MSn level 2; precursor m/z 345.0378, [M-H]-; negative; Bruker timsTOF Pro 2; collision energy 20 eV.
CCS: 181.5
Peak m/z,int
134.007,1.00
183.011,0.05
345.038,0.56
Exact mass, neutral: 346.0446. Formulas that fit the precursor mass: C9H16Cl2N4O6 (+1.1 ppm), C10H20Cl2N4OS2 (-1.4 ppm), C16H14N2O3S2 (+1.4 ppm), C7H15Cl2F3N4O4 (+8.2 ppm); 132 CHNOPSFCl formulas within 10 ppm. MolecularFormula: C16H14N2O3S2. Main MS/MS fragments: 183.011 C8H7O3S-, 134.007 C7H4NS-. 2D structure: O=S(=O)(NCc1nc2ccccc2s1)c1ccc2c(c1)CCO2.
